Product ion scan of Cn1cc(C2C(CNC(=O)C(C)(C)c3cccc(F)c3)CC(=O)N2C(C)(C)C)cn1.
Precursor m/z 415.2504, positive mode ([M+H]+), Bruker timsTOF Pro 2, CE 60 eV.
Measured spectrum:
95.061,0.25 106.066,0.22 109.046,0.41 121.077,0.93 133.077,1.00 137.077,0.40 161.072,0.71 178.098,0.36
CCS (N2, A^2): 200.5
